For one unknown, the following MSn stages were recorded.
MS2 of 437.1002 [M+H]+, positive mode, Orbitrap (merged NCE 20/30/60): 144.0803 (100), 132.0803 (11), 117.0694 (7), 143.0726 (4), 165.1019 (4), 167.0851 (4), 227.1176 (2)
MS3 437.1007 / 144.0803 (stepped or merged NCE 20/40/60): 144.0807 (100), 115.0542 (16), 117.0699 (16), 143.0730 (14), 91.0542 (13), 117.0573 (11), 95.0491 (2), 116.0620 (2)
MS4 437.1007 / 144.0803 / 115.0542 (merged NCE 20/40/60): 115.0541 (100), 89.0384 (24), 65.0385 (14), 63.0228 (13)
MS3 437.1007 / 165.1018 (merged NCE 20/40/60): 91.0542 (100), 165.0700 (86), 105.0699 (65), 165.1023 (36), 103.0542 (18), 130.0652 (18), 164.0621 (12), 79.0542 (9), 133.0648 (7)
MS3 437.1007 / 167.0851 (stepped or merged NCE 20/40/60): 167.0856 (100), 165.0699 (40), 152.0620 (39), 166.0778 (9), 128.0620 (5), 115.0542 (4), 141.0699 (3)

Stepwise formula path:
C20H22FN2O4S2+, minus C10H12FNO4S2 gives C10H10N+, minus CH3N gives C9H7+
formula	C20H21FN2O4S2
smiles	O=S1(=O)CC(NCCc2c[nH]c3ccccc23)C(S(=O)(=O)c2ccc(F)cc2)C1
